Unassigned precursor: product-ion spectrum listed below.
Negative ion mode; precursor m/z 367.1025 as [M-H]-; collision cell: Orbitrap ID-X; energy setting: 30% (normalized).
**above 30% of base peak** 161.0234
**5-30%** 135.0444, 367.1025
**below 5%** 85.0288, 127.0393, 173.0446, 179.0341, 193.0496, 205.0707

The [M-H]- assignment implies a neutral mass of 367.1025 + 1.0073 = 368.1098 Da.
Candidates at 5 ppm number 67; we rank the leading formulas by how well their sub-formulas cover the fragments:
C15H22F2O6S -2.0 ppm, 100%
C11H13FN10O4 -2.0 ppm, 100%
C17H20O9 -2.6 ppm, 100%
C13H16F4N4O4 -2.7 ppm, 100%
Result: C17H20O9 (-2.6 ppm, RDBE 8). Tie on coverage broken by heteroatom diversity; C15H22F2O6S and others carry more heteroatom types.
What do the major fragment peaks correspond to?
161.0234 C9H5O3-, loss of C8H14O6
135.0444 C8H7O2-, loss of C9H12O7
Assigned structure COC(=O)C1(O)CC(O)C(O)C(OC(=O)C=Cc2ccc(O)c(O)c2)C1; molecular formula C17H20O9.
What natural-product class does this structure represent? Shikimates and Phenylpropanoids; Phenylpropanoids (C6-C3); Cinnamic acids and derivatives
Anyone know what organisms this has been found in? Sinoadina racemosa, Chimarrhis turbinata, among others
